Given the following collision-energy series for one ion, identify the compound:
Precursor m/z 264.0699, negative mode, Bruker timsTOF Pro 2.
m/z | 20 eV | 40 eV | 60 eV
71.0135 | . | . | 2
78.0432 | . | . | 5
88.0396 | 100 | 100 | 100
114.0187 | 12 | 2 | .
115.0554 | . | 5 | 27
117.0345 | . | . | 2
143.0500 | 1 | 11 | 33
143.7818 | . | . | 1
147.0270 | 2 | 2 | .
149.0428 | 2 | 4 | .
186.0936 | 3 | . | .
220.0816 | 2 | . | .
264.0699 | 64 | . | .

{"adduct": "[M-H]-", "fragments": "143.0500 C10H7O-; 115.0554 C9H7-; 114.0187 C4H4NO3-; 88.0396 C3H6NO2-", "formula": "C13H15NO3S", "smiles": "O=C(O)C(C)NC(=O)C1SCCc2ccccc21", "name": "(2S)-2-[(3,4-dihydro-1H-2-benzothiopyran-1-yl)formamido]propanoic acid"}
